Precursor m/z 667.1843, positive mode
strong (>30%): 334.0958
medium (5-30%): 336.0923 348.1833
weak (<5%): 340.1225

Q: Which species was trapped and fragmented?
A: [2M+H]+
Q: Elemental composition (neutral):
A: C16H16ClN3O3
Q: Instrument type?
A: Bruker timsTOF Pro 2
Q: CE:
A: 20 eV
Q: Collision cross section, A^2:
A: 243.5
